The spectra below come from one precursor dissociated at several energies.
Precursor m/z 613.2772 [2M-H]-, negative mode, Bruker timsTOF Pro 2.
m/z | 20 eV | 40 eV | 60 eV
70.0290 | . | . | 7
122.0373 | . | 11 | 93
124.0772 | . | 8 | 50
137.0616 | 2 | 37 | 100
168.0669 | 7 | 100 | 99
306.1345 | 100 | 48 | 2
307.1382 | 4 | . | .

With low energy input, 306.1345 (C16H20NO5-) is the prominent product ion; with high energy input, 137.0616 (C8H9O2-) is.
Q: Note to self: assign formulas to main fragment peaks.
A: 306.1345 C16H20NO5-; 168.0669 C8H10NO3-; 137.0616 C8H9O2-; 124.0772 C7H10NO-; 122.0373 C7H6O2-
Q: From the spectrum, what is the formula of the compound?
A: C16H21NO5
Q: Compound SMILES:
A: C1CN(C(=O)CCOc2ccc(C)cc2OC)CC1C(=O)O
